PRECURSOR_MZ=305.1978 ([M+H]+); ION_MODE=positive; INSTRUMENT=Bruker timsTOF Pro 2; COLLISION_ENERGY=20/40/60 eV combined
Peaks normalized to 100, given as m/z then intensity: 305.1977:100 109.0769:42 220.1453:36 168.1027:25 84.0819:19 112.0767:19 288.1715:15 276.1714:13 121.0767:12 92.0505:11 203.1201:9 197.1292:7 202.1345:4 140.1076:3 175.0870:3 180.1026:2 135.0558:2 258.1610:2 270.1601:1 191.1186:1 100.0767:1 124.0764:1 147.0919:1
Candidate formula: C16H24N4O2
Propose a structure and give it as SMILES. Cc1cccc(NC(=O)C2CCCN(C(=O)C(C)CN)C2)n1
